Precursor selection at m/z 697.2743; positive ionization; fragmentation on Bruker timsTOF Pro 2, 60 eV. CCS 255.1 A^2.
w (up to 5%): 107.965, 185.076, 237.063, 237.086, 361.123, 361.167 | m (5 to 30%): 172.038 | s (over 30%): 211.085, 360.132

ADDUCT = [2M+Na]+
NEUTRAL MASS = 337.1426
FORMULA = C19H19N3O3
FRAGMENTS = 360.132 C19H19N3NaO3+; 211.085 C11H12N2NaO+; 172.038 C8H7NNaO2+
SMILES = COc1ccccc1NC(=O)NCCc1coc(-c2ccccc2)n1
